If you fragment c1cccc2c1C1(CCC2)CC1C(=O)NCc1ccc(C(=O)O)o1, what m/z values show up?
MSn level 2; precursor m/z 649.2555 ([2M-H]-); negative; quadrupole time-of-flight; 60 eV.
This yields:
picco 157.1021: 999 "C12H13-"
picco 96.0462: 436 "C5H6NO-"
picco 280.1337: 300 "C18H18NO2-"
picco 200.1067: 80 "C13H14NO-"
picco 149.0480: 50 "C8H7NO2-"
picco 79.0206: 21 "C5H3O-"
CCS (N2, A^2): 236.0
